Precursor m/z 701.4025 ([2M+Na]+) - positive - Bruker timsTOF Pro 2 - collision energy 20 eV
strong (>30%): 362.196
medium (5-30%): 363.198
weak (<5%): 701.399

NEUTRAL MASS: 339.2059
FORMULA: C19H25N5O
PRECURSOR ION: C38H50N10NaO2+
